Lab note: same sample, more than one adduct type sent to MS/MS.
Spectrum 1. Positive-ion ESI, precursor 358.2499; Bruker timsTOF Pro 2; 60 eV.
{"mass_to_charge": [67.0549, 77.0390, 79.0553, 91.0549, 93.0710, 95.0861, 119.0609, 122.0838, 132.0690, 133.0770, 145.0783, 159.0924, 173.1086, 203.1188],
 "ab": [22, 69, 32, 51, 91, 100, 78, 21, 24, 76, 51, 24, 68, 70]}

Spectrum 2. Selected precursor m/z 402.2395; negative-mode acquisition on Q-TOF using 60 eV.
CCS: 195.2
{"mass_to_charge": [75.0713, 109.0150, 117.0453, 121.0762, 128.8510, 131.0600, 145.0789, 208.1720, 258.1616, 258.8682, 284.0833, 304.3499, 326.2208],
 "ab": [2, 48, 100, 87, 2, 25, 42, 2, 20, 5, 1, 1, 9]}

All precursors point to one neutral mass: 357.2426 from 358.2499 as [M+H]+; 357.2413 from 402.2395 as [M+HCOO]-.
formula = C21H31N3O2
fragments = from the [M+HCOO]- precursor, 258.1616 C15H20N3O-, 145.0789 C9H9N2-, 131.0600 C8H7N2-, 121.0762 C7H9N2-, 117.0453 C7H5N2-
smiles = N1(c2ccccc2NCC(=O)NC(C2CC2)C2CC2)CCC(CO)CC1
